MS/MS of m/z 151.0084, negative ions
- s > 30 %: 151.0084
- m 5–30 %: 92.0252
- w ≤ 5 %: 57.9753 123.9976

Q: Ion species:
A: [M-H]-
Q: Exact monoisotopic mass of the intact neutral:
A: 152.0157
Q: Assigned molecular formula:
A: C5H4N4S
Q: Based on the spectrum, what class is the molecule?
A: Imidazopyrimidines / Purines and purine derivatives
Q: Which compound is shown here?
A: mercaptopurine
Q: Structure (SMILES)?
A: Sc1ncnc2nc[nH]c12
Q: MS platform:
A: Orbitrap ID-X
Q: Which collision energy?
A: NCE 20%
